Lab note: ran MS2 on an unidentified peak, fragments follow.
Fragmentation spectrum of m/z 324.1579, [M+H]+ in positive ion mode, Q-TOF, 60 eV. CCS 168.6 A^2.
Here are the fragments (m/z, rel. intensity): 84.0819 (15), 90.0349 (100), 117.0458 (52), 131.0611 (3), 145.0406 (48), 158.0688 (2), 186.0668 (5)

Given [M+H]+, one obtains M = 324.1579 - 1.0073 = 323.1506 Da.
34 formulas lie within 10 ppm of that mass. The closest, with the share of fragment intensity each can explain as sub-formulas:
C13H18FN7O2 +0.1 ppm, 100%
C14H22N5O2P -1.5 ppm, 100%
C16H17N7O +3.6 ppm, 99%
Same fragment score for C16H17N7O and C13H18FN7O2; reported formula C16H17N7O (error +3.6 ppm, RDBE 12).
Identify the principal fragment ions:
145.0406 C8H5N2O+, loss of C8H13N5
131.0611 C8H7N2+, loss of C8H11N5O
117.0458 C7H5N2+, loss of C9H13N5O
90.0349 C6H4N+, loss of C10H14N6O
84.0819 C5H10N+, loss of C11H8N6O
Likely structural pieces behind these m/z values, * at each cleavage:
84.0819 *CC1CCCN1*
We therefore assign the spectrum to O=C(c1ccccc1-n1cnnn1)N1CCCC1Cn1cccn1, a compound of formula C16H17N7O.
